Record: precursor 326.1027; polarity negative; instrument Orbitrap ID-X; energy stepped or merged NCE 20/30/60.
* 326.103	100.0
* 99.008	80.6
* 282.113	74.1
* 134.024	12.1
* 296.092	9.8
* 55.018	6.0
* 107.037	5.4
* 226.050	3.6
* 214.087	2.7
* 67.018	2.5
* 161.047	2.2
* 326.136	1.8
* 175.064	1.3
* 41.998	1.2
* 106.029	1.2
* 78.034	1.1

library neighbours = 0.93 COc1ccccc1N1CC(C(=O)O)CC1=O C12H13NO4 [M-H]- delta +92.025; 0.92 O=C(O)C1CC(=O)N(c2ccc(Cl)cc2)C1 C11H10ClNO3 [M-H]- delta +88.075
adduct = [M-H]-
neutral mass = 327.1107
candidate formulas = C12H18N5O4P (+1.0 ppm), C13H26ClNO2S2 (+1.9 ppm), C19H18FNOS (+2.0 ppm), C18H17NO5 (-2.1 ppm); 26 CHNOPSFCl formulas within 5 ppm
formula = C18H17NO5
fragments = 296.092 C17H14NO4-, 282.113 C17H16NO3-, 226.050 C13H8NO3-, 134.024 C7H4NO2-, 107.037 C6H5NO-, 99.008 C4H3O3-, 55.018 C3H3O-
class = Benzene and substituted derivatives / Diphenylethers
smiles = COc1ccccc1Oc1ccc(N2CC(C(=O)O)CC2=O)cc1
